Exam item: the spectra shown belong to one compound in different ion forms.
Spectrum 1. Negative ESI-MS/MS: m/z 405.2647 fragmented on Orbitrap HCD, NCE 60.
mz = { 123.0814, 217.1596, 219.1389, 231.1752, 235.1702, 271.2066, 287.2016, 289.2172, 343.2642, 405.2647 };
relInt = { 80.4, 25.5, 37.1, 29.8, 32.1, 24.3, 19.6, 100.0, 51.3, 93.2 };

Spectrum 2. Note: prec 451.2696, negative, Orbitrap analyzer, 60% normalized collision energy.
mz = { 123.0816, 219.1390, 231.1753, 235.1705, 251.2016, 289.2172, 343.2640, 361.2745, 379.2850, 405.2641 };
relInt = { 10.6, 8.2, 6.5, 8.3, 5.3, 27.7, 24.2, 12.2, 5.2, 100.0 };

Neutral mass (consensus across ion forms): 406.2720 from 405.2647 as [M-H]-; 406.2714 from 451.2696 as [M+HCOO]-
Formula	C24H38O5
Fragments	from the [M+HCOO]- precursor, 405.2641 C24H37O5-; 361.2745 C23H37O3-; 343.2640 C23H35O2-; 289.2172 C19H29O2-; 123.0816 C8H11O-
Name	3alpha,12alpha-Dihydroxy-7-ketocholanic acid
Smiles	CC(CCC(=O)O)C1CCC2C3C(=O)CC4CC(O)CCC4(C)C3CC(O)C12C
